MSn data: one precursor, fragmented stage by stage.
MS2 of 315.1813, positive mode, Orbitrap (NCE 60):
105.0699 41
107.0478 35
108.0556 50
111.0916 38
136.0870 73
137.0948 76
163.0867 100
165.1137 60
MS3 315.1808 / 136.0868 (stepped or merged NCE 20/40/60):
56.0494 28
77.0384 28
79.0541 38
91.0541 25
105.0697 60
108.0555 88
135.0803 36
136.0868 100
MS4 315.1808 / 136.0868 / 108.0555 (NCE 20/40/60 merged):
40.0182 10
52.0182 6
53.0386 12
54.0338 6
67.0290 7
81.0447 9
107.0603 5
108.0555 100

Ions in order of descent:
C17H23N4O2+, minus C10H13NO2 gives C7H10N3+, minus C2H4 gives C5H6N3+
Question: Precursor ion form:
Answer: [M+H]+
Question: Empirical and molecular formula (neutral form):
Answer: C17H22N4O2
Question: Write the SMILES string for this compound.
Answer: CCn1cc(C=NNC(=O)COc2cccc(C)c2C)c(C)n1
Question: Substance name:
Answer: 2-(2,3-dimethylphenoxy)-N'-[(E)-(1-ethyl-3-methyl-1H-pyrazol-4-yl)methylidene]acetohydrazide
